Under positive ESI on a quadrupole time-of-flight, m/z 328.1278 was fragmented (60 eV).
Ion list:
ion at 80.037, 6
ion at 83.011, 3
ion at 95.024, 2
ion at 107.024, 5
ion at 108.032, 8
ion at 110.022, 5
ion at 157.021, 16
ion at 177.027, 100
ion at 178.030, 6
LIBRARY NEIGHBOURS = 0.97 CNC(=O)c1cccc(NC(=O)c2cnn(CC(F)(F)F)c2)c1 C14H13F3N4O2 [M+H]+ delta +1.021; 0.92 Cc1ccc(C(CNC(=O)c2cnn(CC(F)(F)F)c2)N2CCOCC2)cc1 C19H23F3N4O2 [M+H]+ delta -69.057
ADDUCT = [M+H]+
NEUTRAL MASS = 327.1195
CANDIDATE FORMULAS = C15H16F3N3O2 (+3.2 ppm), C9H18F5N3O4 (-3.7 ppm), C20H19ClFN (+4.6 ppm), C10H19F2N5O3S (+8.7 ppm); 51 CHNOPSFCl formulas within 10 ppm
FORMULA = C15H16F3N3O2
FRAGMENTS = 177.027 C6H4F3N2O+; 157.021 C6H3F2N2O+; 108.032 C5H4N2O+
SMILES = O=C(Nc1ccc(C)c(OCC)c1)c1cnn(CC(F)(F)F)c1
